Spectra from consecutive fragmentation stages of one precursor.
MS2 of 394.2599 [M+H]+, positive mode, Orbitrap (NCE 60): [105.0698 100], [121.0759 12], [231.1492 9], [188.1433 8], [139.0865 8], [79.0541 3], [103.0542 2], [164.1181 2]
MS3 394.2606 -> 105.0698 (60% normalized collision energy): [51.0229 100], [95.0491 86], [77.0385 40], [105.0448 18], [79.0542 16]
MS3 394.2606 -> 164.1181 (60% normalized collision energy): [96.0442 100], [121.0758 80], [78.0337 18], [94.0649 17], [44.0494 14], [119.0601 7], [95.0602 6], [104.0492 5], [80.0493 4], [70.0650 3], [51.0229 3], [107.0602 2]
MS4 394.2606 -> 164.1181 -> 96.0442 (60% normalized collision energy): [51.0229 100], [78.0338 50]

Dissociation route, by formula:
C23H32N5O+ -(C15H23N5O)-> C8H9+
C23H32N5O+ -(C14H18N2O)-> C9H14N3+
- Elemental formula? C23H31N5O
- SMILES: N1(c2ccccn2)CCN(C(=O)NC2CCN(CCc3ccccc3)CC2)CC1
- Identified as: N-[1-(2-phenylethyl)piperidin-4-yl]-4-(pyridin-2-yl)piperazine-1-carboxamide
